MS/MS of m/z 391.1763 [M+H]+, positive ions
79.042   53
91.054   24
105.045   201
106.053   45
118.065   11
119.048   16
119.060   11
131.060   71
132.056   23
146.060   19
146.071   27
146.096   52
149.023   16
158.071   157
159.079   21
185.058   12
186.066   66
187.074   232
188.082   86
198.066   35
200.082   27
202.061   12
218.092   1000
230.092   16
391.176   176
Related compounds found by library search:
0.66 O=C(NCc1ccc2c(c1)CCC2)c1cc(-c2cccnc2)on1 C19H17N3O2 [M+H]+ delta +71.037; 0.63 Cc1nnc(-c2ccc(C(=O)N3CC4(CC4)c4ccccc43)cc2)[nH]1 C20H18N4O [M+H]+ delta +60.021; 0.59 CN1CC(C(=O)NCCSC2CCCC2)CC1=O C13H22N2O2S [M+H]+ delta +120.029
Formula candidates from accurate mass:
C22H22N4O3 (-0.4 ppm), C12H20F2N10O3 (+0.6 ppm), C16H27ClF4N2O2 (-1.8 ppm), C17H25F3N4OS (-2.8 ppm), C19H28F2O4S (+3.6 ppm); 53 CHNOPSFCl formulas within 5 ppm
MolecularFormula:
C22H22N4O3
Which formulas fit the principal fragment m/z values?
218.092 C11H12N3O2+, 187.074 C10H9N3O+, 105.045 C6H5N2+
Q: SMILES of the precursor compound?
COCc1cc(=O)n(CC(=O)Nc2ccc3c(c2)CCC3)c(-c2ccncc2)n1
Which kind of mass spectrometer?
Orbitrap ID-X, MSn scans merged into one pseudo-MS2
CE:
merged NCE 20/40/45/60
